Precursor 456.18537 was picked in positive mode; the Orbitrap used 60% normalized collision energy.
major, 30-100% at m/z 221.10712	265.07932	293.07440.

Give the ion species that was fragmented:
[M+H]+
Uncharged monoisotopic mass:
455.1780
What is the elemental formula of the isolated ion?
C26H26N5OS+
Which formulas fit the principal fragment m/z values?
293.07440 C17H13N2OS+; 265.07932 C16H13N2S+
Peak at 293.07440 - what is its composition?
C17H13N2OS+
Identify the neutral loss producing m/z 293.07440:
C9H13N3
Which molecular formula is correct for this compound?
C26H25N5OS
What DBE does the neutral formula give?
17
What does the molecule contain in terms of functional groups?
amide; benzene ring; pyridine; piperazine; thiophene; pyrazole
2D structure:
C(=O)(c1cc2c(s1)-c1c(C)nn(-c3ccccc3)c1CC2)N1CCN(c2ccccn2)CC1
What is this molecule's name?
1-{8-METHYL-6-PHENYL-4H,5H,6H-THIENO[2,3-E]INDAZOLE-2-CARBONYL}-4-(PYRIDIN-2-YL)PIPERAZINE
